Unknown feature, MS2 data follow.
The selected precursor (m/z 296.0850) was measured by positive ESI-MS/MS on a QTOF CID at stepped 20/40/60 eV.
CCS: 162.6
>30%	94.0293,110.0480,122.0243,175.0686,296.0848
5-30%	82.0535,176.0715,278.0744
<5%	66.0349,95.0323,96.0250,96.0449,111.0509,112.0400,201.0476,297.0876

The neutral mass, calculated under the [M+H]+ assumption, is 296.0850 - 1.0073 = 295.0777 Da.
With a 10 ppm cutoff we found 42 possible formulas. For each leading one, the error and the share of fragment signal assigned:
C10H12F3N3O4 -0.9 ppm, 99%
C13H11F2N3O3 +3.0 ppm, 99%
C13H14FN3O2S -4.6 ppm, 99%
NOTE: C13H11F2N3O3 and C10H12F3N3O4 tie on coverage -> reporting C13H11F2N3O3 (+3.0 ppm, RDBE 9)
Given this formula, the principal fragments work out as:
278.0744 C13H10F2N3O2+, loss of water (H2O)
175.0686 C7H9F2N2O+, loss of C6H3NO2
110.0480 C5H6N2O+, loss of C8H6F2NO2
82.0535 C4H6N2+, loss of C9H6F2NO3
Structural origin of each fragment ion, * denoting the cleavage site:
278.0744 *c1cccnc1C(=O)Nc1cccnc1OCC(F)F
175.0686 *Nc1cccnc1OCC(F)F
110.0480 *Nc1cccnc1O*
Record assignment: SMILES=O=C(Nc1cccnc1OCC(F)F)c1ncccc1O; formula=C13H11F2N3O3
